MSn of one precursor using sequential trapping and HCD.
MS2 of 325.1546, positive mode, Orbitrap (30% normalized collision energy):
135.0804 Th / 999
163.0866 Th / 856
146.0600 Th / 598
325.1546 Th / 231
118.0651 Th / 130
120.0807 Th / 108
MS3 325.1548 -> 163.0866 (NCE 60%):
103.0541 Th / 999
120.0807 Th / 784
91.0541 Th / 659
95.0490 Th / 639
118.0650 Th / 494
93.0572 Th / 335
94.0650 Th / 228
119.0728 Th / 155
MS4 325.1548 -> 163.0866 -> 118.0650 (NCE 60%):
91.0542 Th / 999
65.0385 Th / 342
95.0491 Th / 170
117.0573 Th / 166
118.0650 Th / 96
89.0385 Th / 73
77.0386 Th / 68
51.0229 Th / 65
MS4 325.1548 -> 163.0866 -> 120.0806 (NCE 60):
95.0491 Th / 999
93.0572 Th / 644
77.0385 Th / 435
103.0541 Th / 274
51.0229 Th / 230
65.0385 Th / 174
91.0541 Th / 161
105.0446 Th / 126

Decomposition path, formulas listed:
C19H21N2O3+ -(C10H10O2)-> C9H11N2O+ -(CH3NO)-> C8H8N+
C19H21N2O3+ -(C10H10O2)-> C9H11N2O+ -(CHNO)-> C8H10N+
Which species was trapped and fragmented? [M+H]+. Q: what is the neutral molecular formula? C19H20N2O3. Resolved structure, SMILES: COc1cc(CC(=O)Nc2cccc3c2CCNC3=O)ccc1C.
